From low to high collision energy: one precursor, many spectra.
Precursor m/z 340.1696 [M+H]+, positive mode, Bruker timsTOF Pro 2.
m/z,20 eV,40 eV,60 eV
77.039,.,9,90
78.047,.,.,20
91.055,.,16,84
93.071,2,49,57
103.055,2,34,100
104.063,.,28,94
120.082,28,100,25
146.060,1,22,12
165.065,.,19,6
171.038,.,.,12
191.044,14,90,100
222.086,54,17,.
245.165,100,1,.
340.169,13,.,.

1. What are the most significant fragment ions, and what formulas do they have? 245.165 C15H21N2O+; 146.060 C9H8NO+; 120.082 C8H10N+; 104.063 C8H8+; 103.055 C8H7+; 93.071 C7H9+; 91.055 C7H7+; 78.047 C6H6+
2. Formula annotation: C16H25N3O3S
3. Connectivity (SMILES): CNS(=O)(=O)Cc1ccc(CNC(=O)NC2CCCCC2)cc1
